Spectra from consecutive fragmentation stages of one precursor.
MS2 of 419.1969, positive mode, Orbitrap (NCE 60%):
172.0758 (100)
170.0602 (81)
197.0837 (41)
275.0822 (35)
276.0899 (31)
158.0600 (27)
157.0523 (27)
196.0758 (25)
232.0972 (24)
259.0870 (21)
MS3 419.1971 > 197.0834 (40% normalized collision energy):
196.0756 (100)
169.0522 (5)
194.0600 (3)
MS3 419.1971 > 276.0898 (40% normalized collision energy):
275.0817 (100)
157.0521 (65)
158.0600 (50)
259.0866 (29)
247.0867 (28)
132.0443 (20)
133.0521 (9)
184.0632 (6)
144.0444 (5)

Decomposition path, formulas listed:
C25H27N2O4+ -(C12H16NO3)-> C13H11NO+
C25H27N2O4+ -(C8H15O2)-> C17H12N2O2+
{"adduct": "[M+H]+", "formula": "C25H26N2O4", "smiles": "CCN1C(=CC=Cc2oc3ccccc3[n+]2CCCCCC(=O)[O-])Oc2ccccc21", "name": "CY2"}
